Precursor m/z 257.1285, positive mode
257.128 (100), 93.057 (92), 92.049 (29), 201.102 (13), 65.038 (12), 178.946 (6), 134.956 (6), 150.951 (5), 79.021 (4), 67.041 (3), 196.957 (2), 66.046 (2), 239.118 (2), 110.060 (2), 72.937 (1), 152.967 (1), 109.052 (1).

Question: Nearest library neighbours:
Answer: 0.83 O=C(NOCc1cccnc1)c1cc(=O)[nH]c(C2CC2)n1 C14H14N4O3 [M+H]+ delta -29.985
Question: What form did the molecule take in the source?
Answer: [M+H]+
Question: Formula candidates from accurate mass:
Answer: C15H16N2O2 (+0.2 ppm), C12H20ClF3 (+2.6 ppm), C10H19F3N2S (-3.4 ppm); 10 CHNOPSFCl formulas within 5 ppm
Question: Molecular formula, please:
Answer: C15H16N2O2
Question: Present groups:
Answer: amide, benzene ring, pyridine
Question: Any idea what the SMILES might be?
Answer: CCC(=O)Nc1cccc(OCc2cccnc2)c1
Question: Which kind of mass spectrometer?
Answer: Orbitrap ID-X
Question: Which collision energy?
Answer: merged NCE 15/20/30/60
